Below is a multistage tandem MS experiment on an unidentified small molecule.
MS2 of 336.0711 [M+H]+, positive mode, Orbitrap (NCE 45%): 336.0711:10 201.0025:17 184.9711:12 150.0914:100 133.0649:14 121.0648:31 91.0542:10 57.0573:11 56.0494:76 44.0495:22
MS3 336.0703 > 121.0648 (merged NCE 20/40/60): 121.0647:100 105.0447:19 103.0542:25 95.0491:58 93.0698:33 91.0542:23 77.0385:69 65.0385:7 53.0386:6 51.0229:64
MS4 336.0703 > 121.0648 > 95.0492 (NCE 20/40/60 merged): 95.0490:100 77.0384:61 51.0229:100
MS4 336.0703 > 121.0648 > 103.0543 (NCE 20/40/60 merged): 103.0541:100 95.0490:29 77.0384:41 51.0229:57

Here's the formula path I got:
C15H19BrN3O+ -(C7H10BrN3)-> C8H9O+ -(C2H2)-> C6H7O+
C15H19BrN3O+ -(C7H10BrN3)-> C8H9O+ -(H2O)-> C8H7+
FORMULA: C15H18BrN3O
SMILES: c1ccccc1OCCN1CC(Cn2cc(Br)cn2)C1
